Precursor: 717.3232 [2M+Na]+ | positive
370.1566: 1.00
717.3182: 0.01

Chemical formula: C18H25N3O2S
Instrument: Bruker timsTOF Pro 2
CE: 20 eV
Collision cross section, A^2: 269.0
